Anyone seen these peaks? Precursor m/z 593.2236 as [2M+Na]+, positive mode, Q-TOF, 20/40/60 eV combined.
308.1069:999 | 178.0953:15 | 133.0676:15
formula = C14H17F2NO3
fragments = 308.1069 C14H17F2NNaO3+
groups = amide; benzene ring
smiles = CC1OCCC1(C)NC(=O)c1cccc(OC(F)F)c1
